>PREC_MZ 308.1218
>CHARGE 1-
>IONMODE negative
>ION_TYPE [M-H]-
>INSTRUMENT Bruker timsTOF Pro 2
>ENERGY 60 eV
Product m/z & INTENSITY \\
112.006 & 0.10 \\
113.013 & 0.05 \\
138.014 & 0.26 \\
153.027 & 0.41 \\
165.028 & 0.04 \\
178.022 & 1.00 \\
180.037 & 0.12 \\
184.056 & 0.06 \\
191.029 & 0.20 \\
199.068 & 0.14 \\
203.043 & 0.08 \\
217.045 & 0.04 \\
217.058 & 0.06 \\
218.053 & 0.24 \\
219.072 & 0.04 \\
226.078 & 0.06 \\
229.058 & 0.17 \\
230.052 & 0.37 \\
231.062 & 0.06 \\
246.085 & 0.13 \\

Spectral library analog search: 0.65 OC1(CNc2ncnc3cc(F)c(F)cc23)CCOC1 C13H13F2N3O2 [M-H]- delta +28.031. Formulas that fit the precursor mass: C15H17F2N3O2 (+0.6 ppm), C18H16FN3O (+4.3 ppm), C9H20ClN7O3 (-8.2 ppm); 32 CHNOPSFCl formulas within 10 ppm. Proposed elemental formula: C15H17F2N3O2. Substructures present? methoxy; benzene ring; pyrimidine; aryl fluoride. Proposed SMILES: COC1(CNc2ncnc3cc(F)c(F)cc23)CCOCC1.
